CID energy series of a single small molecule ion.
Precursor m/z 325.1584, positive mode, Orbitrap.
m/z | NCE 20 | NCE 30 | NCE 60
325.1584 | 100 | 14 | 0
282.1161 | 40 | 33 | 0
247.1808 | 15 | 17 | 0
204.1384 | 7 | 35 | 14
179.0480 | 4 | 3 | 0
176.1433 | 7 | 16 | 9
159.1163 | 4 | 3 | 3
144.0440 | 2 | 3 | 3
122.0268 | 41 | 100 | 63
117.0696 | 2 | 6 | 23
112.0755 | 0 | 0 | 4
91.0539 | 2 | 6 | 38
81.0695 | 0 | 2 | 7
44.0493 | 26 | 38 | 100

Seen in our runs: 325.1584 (C16H25N2O3S+) tops the low-energy scan, 44.0493 (C2H6N+) tops the high-energy scan.
ADDUCT	[M+H]+
FRAGMENTS	282.1161 C14H20NO3S+; 247.1808 C15H23N2O+; 204.1384 C13H18NO+; 176.1433 C12H18N+; 122.0268 C3H8NO2S+; 117.0696 C9H9+; 91.0539 C7H7+; 44.0493 C2H6N+
FORMULA	C16H24N2O3S
SMILES	CN(CC(=O)N1CCCCC(c2ccccc2)C1)S(C)(=O)=O
